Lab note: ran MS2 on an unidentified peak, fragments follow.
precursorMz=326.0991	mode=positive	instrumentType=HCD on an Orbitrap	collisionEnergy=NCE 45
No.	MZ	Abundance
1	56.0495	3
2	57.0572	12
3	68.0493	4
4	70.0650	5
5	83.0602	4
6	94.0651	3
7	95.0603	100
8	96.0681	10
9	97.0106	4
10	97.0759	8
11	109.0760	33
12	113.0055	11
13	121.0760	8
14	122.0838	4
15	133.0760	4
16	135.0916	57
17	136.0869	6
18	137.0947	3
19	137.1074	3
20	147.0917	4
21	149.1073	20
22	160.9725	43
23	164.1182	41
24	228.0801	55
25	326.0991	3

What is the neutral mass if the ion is [M+H]+? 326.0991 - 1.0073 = 325.0918 Da.
Within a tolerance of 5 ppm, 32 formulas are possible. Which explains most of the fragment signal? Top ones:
C14H19N3O2S2 -0.1 ppm, 100%
C11H17F2N3O4S +3.2 ppm, 90%
C11H20FN3O3S2 -3.7 ppm, 98%
Looks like C14H19N3O2S2 is the answer: fragments fit, -0.1 ppm, RDBE 7.
Identify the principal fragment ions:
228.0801 C9H14N3O2S+, loss of C5H6S
164.1182 C9H14N3+, loss of C5H6O2S2
160.9725 C5H5O2S2+, loss of C9H15N3
135.0916 C8H11N2+, loss of C6H9NO2S2
95.0603 C5H7N2+, loss of C9H13NO2S2
Parts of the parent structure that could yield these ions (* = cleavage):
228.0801 *S(=O)(=O)N1CCCC(c2ccn(C)n2)C1
164.1182 *N1CCCC(c2ccn(C)n2)C1
160.9725 *S(=O)(=O)c1ccc(C)s1
95.0603 *C(*)c1ccn(C)n1
Hence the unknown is Cc1ccc(S(=O)(=O)N2CCCC(c3ccn(C)n3)C2)s1, corresponding to C14H19N3O2S2.
